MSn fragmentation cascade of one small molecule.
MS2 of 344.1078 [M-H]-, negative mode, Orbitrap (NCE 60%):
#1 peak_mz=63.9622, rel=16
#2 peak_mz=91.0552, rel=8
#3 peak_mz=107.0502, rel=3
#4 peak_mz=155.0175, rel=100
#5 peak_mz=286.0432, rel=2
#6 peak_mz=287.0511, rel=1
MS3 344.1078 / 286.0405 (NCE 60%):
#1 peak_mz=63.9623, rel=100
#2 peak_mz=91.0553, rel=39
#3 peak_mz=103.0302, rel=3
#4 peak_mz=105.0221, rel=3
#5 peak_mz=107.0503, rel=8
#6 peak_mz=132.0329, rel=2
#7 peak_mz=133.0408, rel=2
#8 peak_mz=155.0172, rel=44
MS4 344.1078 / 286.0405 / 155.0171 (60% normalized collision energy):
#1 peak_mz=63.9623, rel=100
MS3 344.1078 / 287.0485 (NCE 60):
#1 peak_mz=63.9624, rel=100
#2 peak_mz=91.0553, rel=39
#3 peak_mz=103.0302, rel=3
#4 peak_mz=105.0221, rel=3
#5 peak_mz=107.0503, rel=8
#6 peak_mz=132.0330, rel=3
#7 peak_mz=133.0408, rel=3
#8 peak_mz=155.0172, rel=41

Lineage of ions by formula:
C17H18N3O3S-, minus C3H8N gives C14H10N2O3S-, minus C7H3N2O gives C7H7O2S-
C17H18N3O3S-, minus C3H7N gives C14H11N2O3S-
Q: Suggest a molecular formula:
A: C17H19N3O3S
Q: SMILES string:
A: Cc1ccc(S(=O)(=O)Nc2ccc3onc(CN(C)C)c3c2)cc1
